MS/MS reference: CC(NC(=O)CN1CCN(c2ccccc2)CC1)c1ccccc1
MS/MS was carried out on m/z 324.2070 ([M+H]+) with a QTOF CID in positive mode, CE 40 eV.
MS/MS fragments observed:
strong [over 30%]: 105.0701	132.0813	175.1237	70.0652
medium [5 to 30%]: 160.1000	104.0497	77.0386	103.0543
